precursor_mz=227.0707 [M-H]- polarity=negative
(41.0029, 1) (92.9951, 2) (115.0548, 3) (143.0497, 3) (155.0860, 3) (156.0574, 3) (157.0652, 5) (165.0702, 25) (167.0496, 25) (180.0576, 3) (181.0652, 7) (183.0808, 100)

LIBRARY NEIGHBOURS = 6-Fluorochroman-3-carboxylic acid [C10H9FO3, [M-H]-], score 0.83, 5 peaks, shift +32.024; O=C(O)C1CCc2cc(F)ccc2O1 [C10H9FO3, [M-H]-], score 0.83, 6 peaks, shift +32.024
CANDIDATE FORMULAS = C8H13N4O2P (+1.6 ppm), C12H14F2S (-2.0 ppm), C14H12O3 (-2.9 ppm), C5H14FN4O3P (-3.4 ppm); 9 CHNOPSFCl formulas within 5 ppm
FORMULA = C14H12O3
SMILES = c12c(ccc3ccccc13)OCC(C(=O)O)C2
INSTRUMENT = Orbitrap ID-X
COLLISION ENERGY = NCE 60
